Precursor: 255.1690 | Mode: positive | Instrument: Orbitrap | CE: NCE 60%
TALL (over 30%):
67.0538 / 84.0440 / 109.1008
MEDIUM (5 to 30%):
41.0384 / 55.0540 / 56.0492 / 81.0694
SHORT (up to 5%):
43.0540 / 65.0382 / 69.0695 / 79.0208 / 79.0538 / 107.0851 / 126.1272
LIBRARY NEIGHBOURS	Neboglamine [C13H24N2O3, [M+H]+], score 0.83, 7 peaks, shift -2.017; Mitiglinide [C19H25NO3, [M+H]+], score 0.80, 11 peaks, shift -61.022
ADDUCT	[M+H]+
NEUTRAL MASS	254.1630
FORMULA	C13H22N2O3
FRAGMENTS	109.1008 C8H13+, 84.0440 C4H6NO+, 81.0694 C6H9+, 67.0538 C5H7+, 56.0492 C3H6N+, 55.0540 C4H7+, 43.0540 C3H7+, 41.0384 C3H5+
SMILES	CC1CCCC(O)(CNC(=O)C2CCC(=O)N2)C1
